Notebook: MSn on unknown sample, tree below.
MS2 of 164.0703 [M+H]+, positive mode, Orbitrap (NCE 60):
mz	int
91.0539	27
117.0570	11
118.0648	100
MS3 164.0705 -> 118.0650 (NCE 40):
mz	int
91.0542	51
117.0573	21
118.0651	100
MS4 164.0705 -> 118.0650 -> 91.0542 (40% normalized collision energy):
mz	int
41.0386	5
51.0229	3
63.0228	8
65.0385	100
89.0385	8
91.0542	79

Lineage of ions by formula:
C9H10NO2+ -(CH2O2)-> C8H8N+ -(CHN)-> C7H7+
Neutral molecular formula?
C9H9NO2
Candidate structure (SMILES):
O=C(O)C1Cc2ccncc2C1
